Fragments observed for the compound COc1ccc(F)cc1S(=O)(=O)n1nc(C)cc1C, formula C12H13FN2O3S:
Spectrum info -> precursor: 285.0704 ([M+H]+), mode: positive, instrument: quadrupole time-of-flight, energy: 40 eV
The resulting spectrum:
**high (over 30%)** 95.0294 [C6H4F+]
**mid (5 to 30%)** 75.0231 [C6H3+]; 77.0387 [C6H5+]; 97.0450 [C6H6F+]; 110.0164 [C6H3FO+]; 113.0398 [C6H6FO+]; 141.0348
**low (up to 5%)** 123.0354
CCS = 153.7
